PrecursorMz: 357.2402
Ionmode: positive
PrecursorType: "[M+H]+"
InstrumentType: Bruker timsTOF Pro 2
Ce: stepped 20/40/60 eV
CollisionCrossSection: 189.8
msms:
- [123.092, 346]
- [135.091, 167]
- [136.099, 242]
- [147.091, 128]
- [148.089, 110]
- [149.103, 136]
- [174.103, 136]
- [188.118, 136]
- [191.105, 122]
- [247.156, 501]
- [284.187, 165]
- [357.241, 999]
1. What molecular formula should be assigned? C19H28N6O
2. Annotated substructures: lactam; secondary amine; aniline nitrogen; pyridine; pyrazole
3. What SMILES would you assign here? Cc1nn(C)c(C)c1C1C(NCc2ccnc(N(C)C)c2)CC(=O)N1C
